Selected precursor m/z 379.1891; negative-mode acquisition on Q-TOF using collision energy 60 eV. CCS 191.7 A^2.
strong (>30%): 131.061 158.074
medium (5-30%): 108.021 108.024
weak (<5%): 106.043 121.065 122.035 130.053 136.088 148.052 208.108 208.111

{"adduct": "[M-H]-", "formula": "C20H24N6O2", "fragments": "208.108 C10H14N3O2-, 158.074 C9H8N3-, 148.052 C7H6N3O-, 131.061 C8H7N2-, 130.053 C8H6N2-, 108.021 C4H2N3O-", "smiles": "COCC(=O)Nc1c[nH]nc1C1CCCN(c2ncnc3ccc(C)cc23)C1"}
